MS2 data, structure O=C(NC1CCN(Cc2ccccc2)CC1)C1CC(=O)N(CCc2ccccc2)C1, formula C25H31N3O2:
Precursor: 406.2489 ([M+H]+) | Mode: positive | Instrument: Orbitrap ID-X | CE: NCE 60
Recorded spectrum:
"65.038","2" "82.065","4" "91.054","100" "105.069","5" "134.096","2" "174.127","7".
